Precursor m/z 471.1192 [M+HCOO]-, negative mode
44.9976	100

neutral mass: 426.1207
formula: C20H19ClN6O3
smiles: c1cccnc1N1CCN(C(=O)c2nn(-c3ccc(Cl)cc3)c(=O)n(C)c2=O)CC1
instrument: Orbitrap ID-X
collision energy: NCE 15%
